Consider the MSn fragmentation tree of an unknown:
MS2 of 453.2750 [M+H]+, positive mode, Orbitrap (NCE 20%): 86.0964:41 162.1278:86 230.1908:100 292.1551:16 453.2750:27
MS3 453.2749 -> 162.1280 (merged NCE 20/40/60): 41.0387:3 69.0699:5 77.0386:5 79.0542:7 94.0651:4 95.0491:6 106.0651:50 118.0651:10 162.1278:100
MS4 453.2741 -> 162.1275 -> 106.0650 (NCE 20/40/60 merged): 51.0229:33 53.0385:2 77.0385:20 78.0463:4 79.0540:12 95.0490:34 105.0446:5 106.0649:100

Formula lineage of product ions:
C27H37N2O4+ -(C16H21NO4)-> C11H16N+ -(C4H8)-> C7H8N+
1. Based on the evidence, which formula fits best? C27H36N2O4
2. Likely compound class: Piperidines / Phenylpiperidines
3. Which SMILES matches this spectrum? C(C)Oc1cc(CC(=O)NC(CC(C)C)c2ccccc2N2CCCCC2)ccc1C(=O)O
4. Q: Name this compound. Repaglinide
5. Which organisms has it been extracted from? Salvia regla
